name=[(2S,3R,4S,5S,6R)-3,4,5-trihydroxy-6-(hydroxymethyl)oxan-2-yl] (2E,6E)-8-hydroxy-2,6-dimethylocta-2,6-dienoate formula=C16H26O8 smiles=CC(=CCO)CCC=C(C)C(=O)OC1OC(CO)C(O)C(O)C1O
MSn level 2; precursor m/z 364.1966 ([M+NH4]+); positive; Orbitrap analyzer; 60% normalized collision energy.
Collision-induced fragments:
| m/z | rel. int. | ion |
|---|---|---|
| 43.018 | 7 | C2H3O+ |
| 55.054 | 3 | C4H7+ |
| 57.033 | 8 | C3H5O+ |
| 61.028 | 4 | C2H5O2+ |
| 69.033 | 7 | C4H5O+ |
| 75.044 | 6 | C3H7O2+ |
| 79.054 | 13 | C6H7+ |
| 81.033 | 3 | C5H5O+ |
| 81.070 | 12 | C6H9+ |
| 85.028 | 16 | C4H5O2+ |
| 91.054 | 14 | C7H7+ |
| 93.070 | 100 | C7H9+ |
| 95.049 | 6 | C6H7O+ |
| 95.085 | 6 | C7H11+ |
| 97.028 | 5 | C5H5O2+ |
| 97.065 | 3 | C6H9O+ |
| 105.070 | 15 | C8H9+ |
| 111.080 | 11 | C7H11O+ |
| 119.085 | 3 | C9H11+ |
| 121.101 | 49 | C9H13+ |
